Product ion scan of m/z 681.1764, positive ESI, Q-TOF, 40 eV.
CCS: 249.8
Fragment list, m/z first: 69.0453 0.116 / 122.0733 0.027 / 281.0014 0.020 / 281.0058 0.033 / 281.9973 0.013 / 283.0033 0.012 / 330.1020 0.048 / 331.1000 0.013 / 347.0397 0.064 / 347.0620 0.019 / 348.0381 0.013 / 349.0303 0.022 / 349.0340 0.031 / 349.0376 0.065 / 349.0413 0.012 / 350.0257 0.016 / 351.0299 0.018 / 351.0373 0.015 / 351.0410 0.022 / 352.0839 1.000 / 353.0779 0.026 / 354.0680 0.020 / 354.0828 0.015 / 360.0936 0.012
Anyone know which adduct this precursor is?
[2M+Na]+
Which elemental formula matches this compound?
C15H15N5O2S
Identify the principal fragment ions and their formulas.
352.0839 C15H15N5NaO2S+
Resolved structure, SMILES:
Cc1nc(-c2cc(C(=O)NCc3nc(C4CC4)n[nH]3)co2)cs1
